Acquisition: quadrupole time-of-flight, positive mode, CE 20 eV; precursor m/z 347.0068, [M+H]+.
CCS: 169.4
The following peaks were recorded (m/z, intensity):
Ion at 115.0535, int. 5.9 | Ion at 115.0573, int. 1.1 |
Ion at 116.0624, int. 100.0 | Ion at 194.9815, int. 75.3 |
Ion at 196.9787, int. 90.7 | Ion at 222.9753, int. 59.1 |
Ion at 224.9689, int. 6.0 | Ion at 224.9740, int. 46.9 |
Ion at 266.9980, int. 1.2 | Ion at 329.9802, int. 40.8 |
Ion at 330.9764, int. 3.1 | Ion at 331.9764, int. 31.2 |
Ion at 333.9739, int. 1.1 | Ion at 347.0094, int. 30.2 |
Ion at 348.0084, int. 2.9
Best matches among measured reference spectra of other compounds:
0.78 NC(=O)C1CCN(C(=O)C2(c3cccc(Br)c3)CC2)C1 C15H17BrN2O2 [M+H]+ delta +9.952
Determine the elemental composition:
C12H15BrN2O3S
Parent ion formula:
C12H16BrN2O3S+
Main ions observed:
329.9802 C12H13BrNO3S+; 222.9753 C10H8BrO+; 194.9815 C9H8Br+; 116.0624 C9H8+; 115.0535 C9H7+
What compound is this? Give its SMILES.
NS(=O)(=O)CCNC(=O)C1(c2ccc(Br)cc2)CC1
